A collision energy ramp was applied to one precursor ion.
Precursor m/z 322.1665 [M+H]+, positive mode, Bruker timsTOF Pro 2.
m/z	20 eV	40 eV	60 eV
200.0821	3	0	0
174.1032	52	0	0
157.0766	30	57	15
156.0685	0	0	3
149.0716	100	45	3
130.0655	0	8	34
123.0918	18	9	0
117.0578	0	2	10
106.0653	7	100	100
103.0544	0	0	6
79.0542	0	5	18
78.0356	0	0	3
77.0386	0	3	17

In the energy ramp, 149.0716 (C8H9N2O+) starts as the base peak and 106.0653 (C7H8N+) ends as it.
Fragments	174.1032 C10H12N3+, 157.0766 C10H9N2+, 149.0716 C8H9N2O+, 123.0918 C7H11N2+, 106.0653 C7H8N+, 79.0542 C6H7+, 77.0386 C6H5+
Formula	C18H19N5O
Smiles	Cc1cccnc1CNC(=O)NCc1ccccc1-n1cccn1
